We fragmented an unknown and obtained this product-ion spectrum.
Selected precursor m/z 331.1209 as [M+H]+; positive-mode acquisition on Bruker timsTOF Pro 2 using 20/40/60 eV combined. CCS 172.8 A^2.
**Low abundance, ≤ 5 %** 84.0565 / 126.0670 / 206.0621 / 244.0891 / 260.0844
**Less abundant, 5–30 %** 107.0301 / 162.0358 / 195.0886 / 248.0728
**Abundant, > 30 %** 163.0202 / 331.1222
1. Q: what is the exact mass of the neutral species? 330.1128
2. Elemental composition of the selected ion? C16H16FN4O3+
3. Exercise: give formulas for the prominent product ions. 248.0728 C13H11FNO3+, 206.0621 C11H9FNO2+, 163.0202 C9H4FO2+, 162.0358 C9H5FNO+, 107.0301 C7H4F+, 84.0565 C3H6N3+
4. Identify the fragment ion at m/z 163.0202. C9H4FO2+
5. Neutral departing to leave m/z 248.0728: C3H5N3
6. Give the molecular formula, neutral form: C16H15FN4O3
7. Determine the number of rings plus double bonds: 11
8. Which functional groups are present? amide, benzene ring, morpholine, furan, aryl fluoride
9. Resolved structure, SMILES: Cn1cnnc1C1CN(C(=O)c2cc3cc(F)ccc3o2)CCO1
10. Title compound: 4-(5-fluoro-1-benzofuran-2-carbonyl)-2-(4-methyl-4H-1,2,4-triazol-3-yl)morpholine
